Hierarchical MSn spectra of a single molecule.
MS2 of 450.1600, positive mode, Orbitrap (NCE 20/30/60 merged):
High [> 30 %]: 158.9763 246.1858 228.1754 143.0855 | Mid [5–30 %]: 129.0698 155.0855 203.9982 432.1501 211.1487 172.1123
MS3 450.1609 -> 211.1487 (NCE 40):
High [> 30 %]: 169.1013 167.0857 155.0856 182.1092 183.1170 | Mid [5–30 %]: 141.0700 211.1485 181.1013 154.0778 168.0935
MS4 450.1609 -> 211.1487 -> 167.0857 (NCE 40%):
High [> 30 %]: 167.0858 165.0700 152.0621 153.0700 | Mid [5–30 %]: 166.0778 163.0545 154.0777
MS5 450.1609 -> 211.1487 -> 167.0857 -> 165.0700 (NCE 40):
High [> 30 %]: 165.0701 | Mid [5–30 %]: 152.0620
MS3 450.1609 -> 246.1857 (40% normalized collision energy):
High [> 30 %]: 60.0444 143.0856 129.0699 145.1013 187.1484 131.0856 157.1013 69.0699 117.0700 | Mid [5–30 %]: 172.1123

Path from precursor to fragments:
C24H30Cl2NO3+ -(C8H11Cl2NO3)-> C16H19+ -(C3H8)-> C13H11+ -(H2)-> C13H9+
C24H30Cl2NO3+ -(C8H6Cl2O2)-> C16H24NO+
Adduct: [M+H]+
Formula: C24H29Cl2NO3
Smiles: CC1c2cccc(CCC(C)(C)O)c2CC(CO)N1C(=O)Cc1c(Cl)cccc1Cl
Name: Mevidalen
